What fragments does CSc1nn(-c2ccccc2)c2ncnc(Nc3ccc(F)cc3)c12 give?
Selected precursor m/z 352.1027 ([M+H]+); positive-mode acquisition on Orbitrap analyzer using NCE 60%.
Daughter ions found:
mz,intensity,formula
156.0554,72,
183.0664,60,
210.0774,43,C11H8N5+
277.0884,360,
278.0962,47,
293.0418,51,
304.0993,999,C17H11FN5+
305.1069,93,C17H12FN5+
309.0606,78,
336.0710,577,C17H11FN5S+
337.0787,88,C17H12FN5S+
352.1021,74,C18H15FN5S+
